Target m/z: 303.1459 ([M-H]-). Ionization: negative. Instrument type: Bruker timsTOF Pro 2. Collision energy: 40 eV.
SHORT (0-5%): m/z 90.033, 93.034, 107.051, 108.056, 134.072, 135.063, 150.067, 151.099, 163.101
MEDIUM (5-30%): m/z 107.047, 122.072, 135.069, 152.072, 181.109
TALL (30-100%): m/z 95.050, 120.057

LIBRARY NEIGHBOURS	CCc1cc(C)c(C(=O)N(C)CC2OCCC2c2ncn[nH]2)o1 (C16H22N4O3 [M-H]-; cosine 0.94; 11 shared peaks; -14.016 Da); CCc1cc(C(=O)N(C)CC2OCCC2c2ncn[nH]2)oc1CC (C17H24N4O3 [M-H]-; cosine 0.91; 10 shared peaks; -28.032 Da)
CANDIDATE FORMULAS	C13H22F2N4S (-0.5 ppm), C15H20N4O3 (-1.2 ppm), C15H23ClF2N2 (+4.6 ppm), C11H24N6S2 (+9.2 ppm), C13H17FN8 (-9.4 ppm); 21 CHNOPSFCl formulas within 10 ppm
FORMULA	C15H20N4O3
GROUPS	amide, furan
SMILES	Cc1cc(C)c(C(=O)N(C)CC2OCCC2c2ncn[nH]2)o1
NAME	N,3,5-trimethyl-N-{[(2S,3S)-3-(1H-1,2,4-triazol-5-yl)oxolan-2-yl]methyl}furan-2-carboxamide
